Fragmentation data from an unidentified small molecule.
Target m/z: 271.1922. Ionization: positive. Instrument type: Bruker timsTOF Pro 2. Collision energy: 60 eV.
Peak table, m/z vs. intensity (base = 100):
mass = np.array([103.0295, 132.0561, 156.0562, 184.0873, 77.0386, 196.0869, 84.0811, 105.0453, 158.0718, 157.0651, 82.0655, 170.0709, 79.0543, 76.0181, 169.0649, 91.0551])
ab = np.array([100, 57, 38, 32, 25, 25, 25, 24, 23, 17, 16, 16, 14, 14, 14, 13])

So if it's [M+H]+, the molecule itself is 271.1922 - 1.0073 = 270.1849 Da.
Mass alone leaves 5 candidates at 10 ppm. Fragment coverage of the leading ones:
C16H22N4 +1.8 ppm, 94%
C13H23FN4O -2.5 ppm, 21%
C15H27ClN2 -5.0 ppm, 40%
C10H24F2N4O2 -6.7 ppm, 3%
C15H26O4 +6.7 ppm, 3%
Note: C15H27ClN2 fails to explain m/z 170.0709, but C16H22N4 accounts for it as C10H8N3+.
Most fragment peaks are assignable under C16H22N4, so it is kept (+1.8 ppm, RDBE 8).
MS2 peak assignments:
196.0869 C12H10N3+, loss of C4H13N
184.0873 C11H10N3+, loss of C5H13N
158.0718 C9H8N3+, loss of C7H15N
156.0562 C9H6N3+, loss of C7H17N
132.0561 C7H6N3+, loss of C9H17N
105.0453 C6H5N2+, loss of C10H18N2
103.0295 C6H3N2+, loss of C10H20N2
84.0811 C5H10N+, loss of C11H13N3
77.0386 C6H5+, loss of C10H18N4
Fragment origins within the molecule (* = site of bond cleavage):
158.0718 *CCN(C*)c1ccc(C#N)cn1
156.0562 *CCN(C*)c1ccc(C#N)cn1
105.0453 *c1ccc(C#N)cn1
103.0295 *c1ccc(C#N)cn1
The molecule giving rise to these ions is CC(C)N1C2CCC1CN(c1ccc(C#N)cn1)CC2 (C16H22N4).
